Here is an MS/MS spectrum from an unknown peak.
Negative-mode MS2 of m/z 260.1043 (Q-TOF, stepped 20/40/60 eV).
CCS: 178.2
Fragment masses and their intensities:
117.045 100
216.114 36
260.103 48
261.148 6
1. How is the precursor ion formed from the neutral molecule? [M-H]-
2. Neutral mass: 261.1113
3. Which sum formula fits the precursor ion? C13H14N3O3-
4. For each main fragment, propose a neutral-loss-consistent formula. 216.114 C12H14N3O-, 117.045 C7H5N2-
5. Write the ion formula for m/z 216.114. C12H14N3O-
6. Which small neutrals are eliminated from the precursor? CO2 (carbon dioxide) to 216.114
7. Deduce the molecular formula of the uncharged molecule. C13H15N3O3
8. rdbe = 8
9. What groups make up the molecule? carboxylic acid, amide, pyridine, imidazole
10. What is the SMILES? CC(C)C(NC(=O)c1cn2ccccc2n1)C(=O)O
11. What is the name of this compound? (2R)-2-({imidazo[1,2-a]pyridin-2-yl}formamido)-3-methylbutanoic acid
